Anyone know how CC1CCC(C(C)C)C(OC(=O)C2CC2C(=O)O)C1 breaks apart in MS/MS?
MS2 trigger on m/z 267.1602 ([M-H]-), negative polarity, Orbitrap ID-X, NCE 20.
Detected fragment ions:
267.1602 : 100%; 67.0183 : 10%; 153.1280 : 4%; 111.0082 : 3%
